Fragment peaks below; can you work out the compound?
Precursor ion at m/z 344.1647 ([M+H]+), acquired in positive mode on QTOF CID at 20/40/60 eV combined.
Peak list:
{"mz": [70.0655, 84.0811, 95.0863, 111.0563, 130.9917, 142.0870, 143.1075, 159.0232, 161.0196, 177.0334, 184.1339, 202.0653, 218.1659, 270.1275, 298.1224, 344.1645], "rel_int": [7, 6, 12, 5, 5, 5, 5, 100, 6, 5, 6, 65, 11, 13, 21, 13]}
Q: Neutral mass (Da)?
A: 343.1566
Q: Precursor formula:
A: C15H26N3O4S+
Q: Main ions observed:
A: 298.1224 C13H20N3O3S+; 270.1275 C12H20N3O2S+; 95.0863 C7H11+
Q: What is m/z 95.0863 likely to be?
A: C7H11+
Q: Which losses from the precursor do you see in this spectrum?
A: C2H6O (ethanol) to 298.1224, C3H6O2 (C3H6O2 (methyl acetate or propionic acid)) to 270.1275
Q: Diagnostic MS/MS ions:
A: 84.0811 = tetrahydropyridinium (piperidine type)
Q: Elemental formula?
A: C15H25N3O4S
Q: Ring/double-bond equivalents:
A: 5
Q: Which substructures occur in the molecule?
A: ester, sulfonamide, piperidine, pyrazole
Q: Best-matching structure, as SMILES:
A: CCOC(=O)C1CCC(C)N(S(=O)(=O)c2cnn(CC)c2)C1C
